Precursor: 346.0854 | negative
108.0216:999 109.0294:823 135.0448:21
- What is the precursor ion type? [M-H]-
- Molecular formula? C18H18ClNO4
- Fragment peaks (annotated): 109.0294 C6H5O2-
- Structure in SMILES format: CN(Cc1c(Cl)cccc1C(=O)O)CC1COc2ccccc2O1
- What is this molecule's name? 3-chloro-2-({[(2,3-dihydro-1,4-benzodioxin-2-yl)methyl](methyl)amino}methyl)benzoic acid
- Instrument: Bruker timsTOF Pro 2
- Which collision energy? 40 eV
- Collision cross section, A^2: 259.4
